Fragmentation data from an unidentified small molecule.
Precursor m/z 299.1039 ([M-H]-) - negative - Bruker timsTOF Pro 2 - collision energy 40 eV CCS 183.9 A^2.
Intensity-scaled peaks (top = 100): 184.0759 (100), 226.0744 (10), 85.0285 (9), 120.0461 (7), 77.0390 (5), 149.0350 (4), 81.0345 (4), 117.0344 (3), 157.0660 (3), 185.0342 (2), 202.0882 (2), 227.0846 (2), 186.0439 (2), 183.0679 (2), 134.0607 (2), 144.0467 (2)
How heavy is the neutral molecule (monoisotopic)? 300.1110. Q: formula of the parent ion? C16H15N2O4-. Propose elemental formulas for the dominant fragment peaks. 226.0744 C13H10N2O2-, 184.0759 C12H10NO-, 120.0461 C7H6NO-, 85.0285 C4H5O2-, 77.0390 C6H5-. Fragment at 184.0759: C12H10NO-. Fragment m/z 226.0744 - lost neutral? C3H5O2. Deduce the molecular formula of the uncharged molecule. C16H16N2O4. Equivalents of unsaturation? 10. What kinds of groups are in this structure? carboxylic acid; amide; benzene ring. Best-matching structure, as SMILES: CC(NC(=O)c1nc(-c2ccccc2)oc1C1CC1)C(=O)O.
